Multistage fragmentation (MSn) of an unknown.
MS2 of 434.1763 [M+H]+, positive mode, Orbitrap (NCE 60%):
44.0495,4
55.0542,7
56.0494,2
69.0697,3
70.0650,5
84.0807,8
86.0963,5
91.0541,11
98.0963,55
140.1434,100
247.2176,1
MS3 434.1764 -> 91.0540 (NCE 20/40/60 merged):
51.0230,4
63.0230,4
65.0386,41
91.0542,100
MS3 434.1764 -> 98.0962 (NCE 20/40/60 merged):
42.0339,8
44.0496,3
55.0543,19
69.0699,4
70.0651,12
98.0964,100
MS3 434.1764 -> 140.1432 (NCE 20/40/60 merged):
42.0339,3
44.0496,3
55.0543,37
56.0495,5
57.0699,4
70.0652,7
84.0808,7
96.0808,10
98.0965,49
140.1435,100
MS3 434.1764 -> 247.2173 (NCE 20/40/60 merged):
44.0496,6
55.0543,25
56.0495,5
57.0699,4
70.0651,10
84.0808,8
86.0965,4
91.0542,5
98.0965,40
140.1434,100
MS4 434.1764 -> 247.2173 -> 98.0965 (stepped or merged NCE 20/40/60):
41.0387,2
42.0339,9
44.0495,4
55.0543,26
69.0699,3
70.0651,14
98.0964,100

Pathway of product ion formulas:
C23H30Cl2N3O+ -(C16H23Cl2N3O)-> C7H7+
C23H30Cl2N3O+ -(C17H18Cl2N2O)-> C6H12N+
C23H30Cl2N3O+ -(C14H12Cl2N2O)-> C9H18N+
C23H30Cl2N3O+ -(C7H3Cl2NO)-> C16H27N2+ -(C10H15N)-> C6H12N+
Question: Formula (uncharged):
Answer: C23H29Cl2N3O
Question: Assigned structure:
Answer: CCCCN1CCC(N(Cc2ccccc2)C(=O)Nc2ccc(Cl)c(Cl)c2)CC1
Question: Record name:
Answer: NAcM-OPT
